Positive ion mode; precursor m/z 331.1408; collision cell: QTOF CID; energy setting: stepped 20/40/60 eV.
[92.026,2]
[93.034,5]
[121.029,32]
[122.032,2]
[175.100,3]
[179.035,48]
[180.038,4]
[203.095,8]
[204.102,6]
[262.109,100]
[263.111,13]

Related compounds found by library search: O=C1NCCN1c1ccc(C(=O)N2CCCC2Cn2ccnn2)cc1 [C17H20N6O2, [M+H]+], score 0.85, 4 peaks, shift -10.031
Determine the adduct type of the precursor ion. [M+H]+
Which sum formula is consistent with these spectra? C16H18N4O4
Fragment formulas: 262.109 C14H16NO4+; 204.102 C12H14NO2+; 203.095 C10H11N4O+; 121.029 C7H5O2+; 93.034 C6H5O+
What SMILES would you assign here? O=C(O)COc1ccc(C(=O)N2CCCC2Cn2cncn2)cc1
Substance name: 2-(4-{2-[(1H-1,2,4-triazol-1-yl)methyl]pyrrolidine-1-carbonyl}phenoxy)acetic acid
